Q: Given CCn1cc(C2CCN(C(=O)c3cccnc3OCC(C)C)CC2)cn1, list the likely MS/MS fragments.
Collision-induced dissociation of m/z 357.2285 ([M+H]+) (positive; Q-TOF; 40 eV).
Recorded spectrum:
30-100%	180.1500 [C10H18N3+],122.0242 [C6H4NO2+]
5-30%	94.0293 [C5H4NO+],84.0814 [C5H10N+]
0-5%	97.0766 [C5H9N2+]
Collision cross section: 194.0
